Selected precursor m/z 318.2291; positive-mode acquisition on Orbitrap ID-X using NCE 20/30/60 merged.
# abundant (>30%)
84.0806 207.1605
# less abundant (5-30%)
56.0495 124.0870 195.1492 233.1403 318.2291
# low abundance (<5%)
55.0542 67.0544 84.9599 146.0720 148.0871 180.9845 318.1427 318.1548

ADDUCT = [M+H]+
NEUTRAL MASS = 317.2216
FRAGMENTS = 233.1403 C12H17N4O+; 207.1605 C11H19N4+; 195.1492 C11H19N2O+; 124.0870 C6H10N3+; 84.0806 C5H10N+; 56.0495 C3H6N+
FORMULA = C17H27N5O
SMILES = Cc1cnc(N(C)C2CCCN(C(=O)NC3CCCC3)C2)nc1
